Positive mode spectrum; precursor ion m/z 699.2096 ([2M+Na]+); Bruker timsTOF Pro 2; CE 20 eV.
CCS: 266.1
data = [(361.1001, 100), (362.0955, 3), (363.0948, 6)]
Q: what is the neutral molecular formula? C16H19FN2O3S. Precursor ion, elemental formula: C32H38F2N4NaO6S2+.
